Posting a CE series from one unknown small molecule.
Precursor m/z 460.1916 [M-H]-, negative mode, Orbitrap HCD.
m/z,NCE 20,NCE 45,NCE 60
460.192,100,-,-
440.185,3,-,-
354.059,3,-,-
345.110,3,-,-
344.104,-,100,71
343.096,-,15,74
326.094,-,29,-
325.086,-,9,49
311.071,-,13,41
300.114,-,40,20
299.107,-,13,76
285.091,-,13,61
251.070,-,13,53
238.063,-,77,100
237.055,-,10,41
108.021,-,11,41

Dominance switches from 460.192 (C28H27FNO4-) to 238.063 (C15H10O3-) across the collision energy range.
FRAGMENTS	344.104 C22H16O4-, 343.096 C22H15O4-, 326.094 C22H14O3-, 325.086 C22H13O3-, 311.071 C21H11O3-, 300.114 C21H16O2-, 299.107 C21H15O2-, 285.091 C20H13O2-
FORMULA	C28H28FNO4
SMILES	CC1=C(c2cccc(O)c2)C(c2ccc(OCCN3CC(CF)C3)cc2)Oc2ccc(O)cc21
